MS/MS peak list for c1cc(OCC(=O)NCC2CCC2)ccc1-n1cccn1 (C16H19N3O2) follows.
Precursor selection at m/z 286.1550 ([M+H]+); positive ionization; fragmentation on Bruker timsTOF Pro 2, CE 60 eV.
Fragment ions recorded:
mz: 77.039, 89.039, 104.050, 116.050, 117.045, 117.058, 118.066, 120.045, 131.061, 132.045, 133.053, 134.061, 143.061, 159.056, 160.063, 161.071
INTENSITY: 23, 17, 40, 41, 16, 22, 20, 18, 100, 17, 29, 22, 23, 33, 29, 43
ann: C6H5+, C7H5+, C7H6N+, C8H6N+, -, C8H7N+, C8H8N+, C7H6NO+, C8H7N2+, C8H6NO+, C8H7NO+, C8H8NO+, C9H7N2+, C9H7N2O+, C9H8N2O+, C9H9N2O+
